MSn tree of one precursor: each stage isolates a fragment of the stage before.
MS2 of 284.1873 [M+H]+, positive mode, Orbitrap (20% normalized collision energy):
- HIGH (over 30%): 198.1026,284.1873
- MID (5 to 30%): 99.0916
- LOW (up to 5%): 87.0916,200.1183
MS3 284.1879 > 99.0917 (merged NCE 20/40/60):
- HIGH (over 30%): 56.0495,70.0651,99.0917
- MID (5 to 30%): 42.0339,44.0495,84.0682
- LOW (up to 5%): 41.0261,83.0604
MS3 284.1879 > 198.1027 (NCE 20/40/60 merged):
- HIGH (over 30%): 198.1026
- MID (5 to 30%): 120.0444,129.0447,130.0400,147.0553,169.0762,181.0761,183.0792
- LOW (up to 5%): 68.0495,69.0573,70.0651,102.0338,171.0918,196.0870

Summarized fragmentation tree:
C16H22N5+ -(C11H11N3)-> C5H11N2+
C16H22N5+ -(C4H10N2)-> C12H12N3+
Neutral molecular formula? C16H21N5
What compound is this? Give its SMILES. c1ccc2nc(N3CCC(N4CCNCC4)C3)cnc2c1
